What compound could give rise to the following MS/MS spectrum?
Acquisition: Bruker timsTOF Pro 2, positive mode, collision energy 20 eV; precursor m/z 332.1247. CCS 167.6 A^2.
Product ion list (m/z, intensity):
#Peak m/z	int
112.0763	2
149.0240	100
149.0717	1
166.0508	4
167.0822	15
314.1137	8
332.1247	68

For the [M+H]+ case the neutral comes to 332.1247 - 1.0073 = 331.1174 Da.
At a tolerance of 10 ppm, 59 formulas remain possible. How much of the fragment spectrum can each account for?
C13H18FN3O6 -1.6 ppm, 100%
C16H17N3O5 +1.8 ppm, 100%
C14H22NO6P -3.2 ppm, 100%
C11H18ClN7O3 +4.4 ppm, 100%
C10H18N7O4P +4.9 ppm, 100%
Tie-break: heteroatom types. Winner C16H17N3O5 (+1.8 ppm, RDBE 10); runner-up C13H18FN3O6 needs more element kinds.
Product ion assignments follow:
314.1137 C16H16N3O4+, loss of water (H2O)
167.0822 C8H11N2O2+, loss of C8H7NO3
166.0508 C8H8NO3+, loss of C8H10N2O2
149.0240 C8H5O3+, loss of C8H13N3O2
Pieces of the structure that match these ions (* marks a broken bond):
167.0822 *C1COCC1Oc1cnn(C)c1
166.0508 *NC(=O)c1cccc2c1OCO2
149.0240 *C(=O)c1cccc2c1OCO2
Structure: Cn1cc(OC2COCC2NC(=O)c2cccc3c2OCO3)cn1 (C16H17N3O5).
